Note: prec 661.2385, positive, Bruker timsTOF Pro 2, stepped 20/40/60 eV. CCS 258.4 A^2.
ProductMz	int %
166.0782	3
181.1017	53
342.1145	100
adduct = [2M+Na]+
formula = C17H21NO3S
rdbe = 8
smiles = COCCS(=O)(=O)NC(c1ccccc1)c1ccc(C)cc1
name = 2-methoxy-N-[(4-methylphenyl)(phenyl)methyl]ethane-1-sulfonamide
